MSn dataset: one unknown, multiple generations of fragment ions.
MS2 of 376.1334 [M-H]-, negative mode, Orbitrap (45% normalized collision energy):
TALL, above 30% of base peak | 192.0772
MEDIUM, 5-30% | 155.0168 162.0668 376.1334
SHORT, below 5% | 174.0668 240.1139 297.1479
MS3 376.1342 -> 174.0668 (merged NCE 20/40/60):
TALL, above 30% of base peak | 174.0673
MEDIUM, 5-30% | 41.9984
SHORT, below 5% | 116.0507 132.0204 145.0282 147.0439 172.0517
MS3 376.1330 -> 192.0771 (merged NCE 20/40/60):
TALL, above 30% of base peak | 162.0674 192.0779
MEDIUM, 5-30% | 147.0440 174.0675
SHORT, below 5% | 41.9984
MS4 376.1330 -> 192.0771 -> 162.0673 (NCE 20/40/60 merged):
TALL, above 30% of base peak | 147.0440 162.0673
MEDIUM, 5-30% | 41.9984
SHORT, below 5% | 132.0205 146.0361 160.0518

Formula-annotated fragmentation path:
C18H22N3O4S- -(C9H14O3S)-> C9H8N3O-
C18H22N3O4S- -(C9H12O2S)-> C9H10N3O2- -(CH2O)-> C8H8N3O-
Which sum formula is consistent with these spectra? C18H23N3O4S
Translate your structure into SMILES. CCc1ccc(S(C)(=O)=O)cc1C(=O)Nc1cc(C2CCOCC2)[nH]n1
